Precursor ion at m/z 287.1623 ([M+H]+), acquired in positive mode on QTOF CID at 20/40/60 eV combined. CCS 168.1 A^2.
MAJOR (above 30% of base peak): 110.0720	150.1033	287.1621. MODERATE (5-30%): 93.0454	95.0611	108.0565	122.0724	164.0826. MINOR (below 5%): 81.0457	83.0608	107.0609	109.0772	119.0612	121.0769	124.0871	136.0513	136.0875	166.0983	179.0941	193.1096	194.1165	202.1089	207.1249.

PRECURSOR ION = C14H19N6O+
FRAGMENTS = 164.0826 C8H10N3O+, 150.1033 C8H12N3+, 110.0720 C5H8N3+
FORMULA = C14H18N6O
RDBE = 9
GROUPS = lactam; tertiary amine; pyrazole
SMILES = CN(Cc1cnccn1)C1CCN(c2cnn(C)c2)C1=O
NAME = 1-(1-methyl-1H-pyrazol-4-yl)-3-{methyl[(pyrazin-2-yl)methyl]amino}pyrrolidin-2-one
